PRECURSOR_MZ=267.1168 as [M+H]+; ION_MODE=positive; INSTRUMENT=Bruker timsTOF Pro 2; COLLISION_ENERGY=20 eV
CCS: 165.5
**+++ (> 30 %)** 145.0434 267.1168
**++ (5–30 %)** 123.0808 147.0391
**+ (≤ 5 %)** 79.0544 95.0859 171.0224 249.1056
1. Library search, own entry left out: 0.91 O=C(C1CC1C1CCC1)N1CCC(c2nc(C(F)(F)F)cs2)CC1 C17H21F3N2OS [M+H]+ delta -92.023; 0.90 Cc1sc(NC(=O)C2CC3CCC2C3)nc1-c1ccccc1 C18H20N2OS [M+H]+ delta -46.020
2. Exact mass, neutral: 266.1089
3. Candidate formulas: C11H12F2N6 (+1.4 ppm), C10H19FN2O3S (-1.9 ppm), C13H18N2O2S (+2.3 ppm), C12H20ClFO3 (+3.8 ppm); 20 CHNOPSFCl formulas within 10 ppm
4. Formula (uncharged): C13H18N2O2S
5. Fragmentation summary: 171.0224 C6H7N2O2S+, 145.0434 C5H9N2OS+, 123.0808 C8H11O+
6. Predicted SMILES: C1CCC2(C1)CC2C(=O)Nc1ncc(CCO)s1
